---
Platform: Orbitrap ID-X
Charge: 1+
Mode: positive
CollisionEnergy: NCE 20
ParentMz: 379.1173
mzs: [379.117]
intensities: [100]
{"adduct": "[M+H]+", "formula": "C22H18O6", "rdbe": "14"}
